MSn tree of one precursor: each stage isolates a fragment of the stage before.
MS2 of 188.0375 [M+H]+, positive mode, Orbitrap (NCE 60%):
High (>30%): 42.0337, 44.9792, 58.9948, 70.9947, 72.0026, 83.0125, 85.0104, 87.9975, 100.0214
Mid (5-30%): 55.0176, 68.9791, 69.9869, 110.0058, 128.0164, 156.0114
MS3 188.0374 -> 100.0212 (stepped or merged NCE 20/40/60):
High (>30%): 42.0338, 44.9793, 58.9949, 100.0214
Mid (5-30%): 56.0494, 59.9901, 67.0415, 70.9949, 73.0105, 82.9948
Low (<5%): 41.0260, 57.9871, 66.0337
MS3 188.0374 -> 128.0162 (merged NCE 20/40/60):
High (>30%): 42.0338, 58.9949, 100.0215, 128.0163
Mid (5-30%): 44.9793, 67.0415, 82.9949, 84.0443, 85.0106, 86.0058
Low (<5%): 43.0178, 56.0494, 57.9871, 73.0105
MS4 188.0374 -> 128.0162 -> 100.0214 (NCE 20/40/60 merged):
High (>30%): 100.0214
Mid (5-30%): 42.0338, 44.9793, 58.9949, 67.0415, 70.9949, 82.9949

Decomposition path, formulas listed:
C7H10NO3S+ -(C3H4O3)-> C4H6NS+
C7H10NO3S+ -(C2H4O2)-> C5H6NOS+ -(CO)-> C4H6NS+
{"formula": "C7H9NO3S", "smiles": "COCc1nc(C)c(C(=O)O)s1"}
